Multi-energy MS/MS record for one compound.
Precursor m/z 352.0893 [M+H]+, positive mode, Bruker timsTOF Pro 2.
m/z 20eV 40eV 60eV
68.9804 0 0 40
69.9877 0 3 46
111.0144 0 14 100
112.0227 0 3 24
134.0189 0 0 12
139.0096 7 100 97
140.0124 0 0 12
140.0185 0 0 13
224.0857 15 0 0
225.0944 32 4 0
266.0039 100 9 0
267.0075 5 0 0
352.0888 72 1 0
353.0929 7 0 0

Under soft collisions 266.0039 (C12H9ClNO2S+) leads; under hard collisions 111.0144 (C5H5NS+) leads.
Formula	C16H18ClN3O2S
Smiles	NC1CCN(C(=O)c2sc(COc3ccc(Cl)cc3)nc2C)C1
